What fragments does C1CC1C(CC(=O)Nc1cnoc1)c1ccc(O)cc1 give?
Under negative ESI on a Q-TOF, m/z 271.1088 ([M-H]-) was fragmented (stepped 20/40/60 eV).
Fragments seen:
m/z  Abund
83.0252  36
98.0253  999
145.0660  141
156.0575  26
157.0649  69
159.0820  382
244.0986  276
271.1090  330
Ion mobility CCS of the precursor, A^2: 166.2
